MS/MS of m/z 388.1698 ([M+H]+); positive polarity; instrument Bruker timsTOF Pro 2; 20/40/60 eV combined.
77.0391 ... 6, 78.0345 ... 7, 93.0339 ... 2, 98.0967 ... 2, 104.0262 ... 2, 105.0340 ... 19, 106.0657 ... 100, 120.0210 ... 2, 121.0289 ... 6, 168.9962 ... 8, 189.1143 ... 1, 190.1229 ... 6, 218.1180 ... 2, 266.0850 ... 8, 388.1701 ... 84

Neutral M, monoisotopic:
387.1617
What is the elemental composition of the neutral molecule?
C20H25N3O3S
Annotated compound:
3-(azepane-1-sulfonyl)-N-[2-(pyridin-2-yl)ethyl]benzamide
Structure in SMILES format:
O=C(NCCc1ccccn1)c1cccc(S(=O)(=O)N2CCCCCC2)c1
